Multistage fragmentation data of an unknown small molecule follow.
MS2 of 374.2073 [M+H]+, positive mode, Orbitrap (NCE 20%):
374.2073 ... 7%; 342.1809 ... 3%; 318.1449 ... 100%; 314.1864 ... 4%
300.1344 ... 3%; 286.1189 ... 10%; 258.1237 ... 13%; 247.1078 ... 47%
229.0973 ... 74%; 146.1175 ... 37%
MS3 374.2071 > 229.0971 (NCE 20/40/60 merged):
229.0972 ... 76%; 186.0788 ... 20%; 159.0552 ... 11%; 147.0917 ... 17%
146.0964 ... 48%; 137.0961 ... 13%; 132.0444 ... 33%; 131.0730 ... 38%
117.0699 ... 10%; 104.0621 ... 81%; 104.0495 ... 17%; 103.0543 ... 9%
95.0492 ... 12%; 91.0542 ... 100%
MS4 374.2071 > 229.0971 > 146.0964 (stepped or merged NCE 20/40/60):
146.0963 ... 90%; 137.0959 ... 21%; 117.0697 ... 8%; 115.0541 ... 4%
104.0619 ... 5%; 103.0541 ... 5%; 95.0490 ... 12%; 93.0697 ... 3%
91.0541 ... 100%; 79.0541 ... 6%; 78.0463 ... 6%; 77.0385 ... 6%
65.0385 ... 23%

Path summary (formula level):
C20H28N3O4+ -(C7H15NO2)-> C13H13N2O2+
- MolecularFormula: C20H27N3O4
- Identify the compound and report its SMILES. CCC(C)N(CC(=O)OC)C(=O)c1nn(-c2ccc(C(C)C)cc2)cc1O
